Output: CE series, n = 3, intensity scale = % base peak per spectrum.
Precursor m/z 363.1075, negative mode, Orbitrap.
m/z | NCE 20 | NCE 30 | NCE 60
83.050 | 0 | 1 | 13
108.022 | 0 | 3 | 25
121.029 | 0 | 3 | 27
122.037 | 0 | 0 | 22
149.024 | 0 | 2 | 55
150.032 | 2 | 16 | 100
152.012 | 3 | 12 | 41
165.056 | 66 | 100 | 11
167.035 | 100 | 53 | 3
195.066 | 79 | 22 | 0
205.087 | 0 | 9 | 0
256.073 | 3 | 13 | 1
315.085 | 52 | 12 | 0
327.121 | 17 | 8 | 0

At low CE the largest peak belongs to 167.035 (C8H7O4-); by high CE, 150.032 (C8H6O3-) is largest.
1. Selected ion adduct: [M-H]-
2. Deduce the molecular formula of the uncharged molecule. C18H20O8
3. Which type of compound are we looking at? Diphenylethers
4. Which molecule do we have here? 3-methoxy-4-[2-methoxy-4-(1,2,3-trihydroxypropyl)phenoxy]benzoic acid
5. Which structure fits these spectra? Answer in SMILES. COc1cc(C(=O)O)ccc1Oc1ccc(C(O)C(O)CO)cc1OC
